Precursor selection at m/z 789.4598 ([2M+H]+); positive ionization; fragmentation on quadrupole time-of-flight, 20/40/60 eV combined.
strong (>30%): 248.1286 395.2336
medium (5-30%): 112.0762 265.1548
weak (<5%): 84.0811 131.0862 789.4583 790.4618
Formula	C24H30N2O3
Smiles	COc1cc(CNC2CCCc3ccccc32)ccc1OCC(=O)N1CCCC1
Name	2-(2-methoxy-4-{[(1,2,3,4-tetrahydronaphthalen-1-yl)amino]methyl}phenoxy)-1-(pyrrolidin-1-yl)ethan-1-one
